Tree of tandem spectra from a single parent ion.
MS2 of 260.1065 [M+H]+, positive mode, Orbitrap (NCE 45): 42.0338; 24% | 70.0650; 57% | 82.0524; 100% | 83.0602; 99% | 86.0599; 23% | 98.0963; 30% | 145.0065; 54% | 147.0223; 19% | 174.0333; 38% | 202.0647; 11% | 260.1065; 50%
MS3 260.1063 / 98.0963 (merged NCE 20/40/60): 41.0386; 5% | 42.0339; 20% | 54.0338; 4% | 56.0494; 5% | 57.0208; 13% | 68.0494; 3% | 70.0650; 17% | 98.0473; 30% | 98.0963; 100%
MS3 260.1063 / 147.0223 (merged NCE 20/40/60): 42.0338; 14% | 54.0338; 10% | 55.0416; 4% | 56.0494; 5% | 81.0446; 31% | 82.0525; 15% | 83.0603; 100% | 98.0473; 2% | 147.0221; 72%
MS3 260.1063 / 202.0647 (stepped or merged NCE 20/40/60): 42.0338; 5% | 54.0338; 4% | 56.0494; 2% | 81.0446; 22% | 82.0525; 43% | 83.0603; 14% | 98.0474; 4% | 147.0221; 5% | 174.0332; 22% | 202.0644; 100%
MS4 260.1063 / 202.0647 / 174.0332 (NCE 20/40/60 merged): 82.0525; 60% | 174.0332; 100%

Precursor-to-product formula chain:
C10H18N3O3S+, minus C4H6N2O3S gives C6H12N+
C10H18N3O3S+, minus C6H11NO gives C4H7N2O2S+
C10H18N3O3S+, minus C3H6O gives C7H12N3O2S+, minus C2H4 gives C5H8N3O2S+
{"formula": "C10H17N3O3S", "smiles": "CC1CN(S(=O)(=O)c2cn(C)cn2)CCCO1"}
